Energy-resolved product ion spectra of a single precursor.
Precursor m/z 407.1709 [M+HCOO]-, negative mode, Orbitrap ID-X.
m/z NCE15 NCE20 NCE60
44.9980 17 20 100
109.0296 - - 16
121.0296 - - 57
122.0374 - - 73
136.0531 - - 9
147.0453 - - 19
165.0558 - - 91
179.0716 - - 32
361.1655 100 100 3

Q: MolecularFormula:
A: C20H26O6
Q: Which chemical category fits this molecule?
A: Lignans, neolignans and related compounds / Dibenzylbutane lignans
Q: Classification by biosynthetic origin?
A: Shikimates and Phenylpropanoids; Lignans
Q: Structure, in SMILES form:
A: COc1cc(CC(CO)C(CO)Cc2ccc(O)c(OC)c2)ccc1O
Q: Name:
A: Secoisolariciresinol
Q: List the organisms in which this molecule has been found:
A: Vitis vinifera, Taxus wallichiana, Solanum lycopersicum, Rubia yunnanensis and 60 more
